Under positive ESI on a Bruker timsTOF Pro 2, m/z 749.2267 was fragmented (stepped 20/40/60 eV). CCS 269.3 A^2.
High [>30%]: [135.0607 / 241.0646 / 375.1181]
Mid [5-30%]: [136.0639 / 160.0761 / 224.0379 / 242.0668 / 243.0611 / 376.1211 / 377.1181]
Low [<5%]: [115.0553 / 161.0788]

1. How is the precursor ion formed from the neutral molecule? [2M+H]+
2. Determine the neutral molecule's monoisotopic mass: 374.1100
3. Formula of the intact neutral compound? C19H19FN2O3S
4. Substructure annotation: amide, sulfonamide, benzene ring, aryl fluoride
5. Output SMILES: NS(=O)(=O)c1cc(C(=O)NC2CCc3cc(F)ccc32)cc2c1CCC2
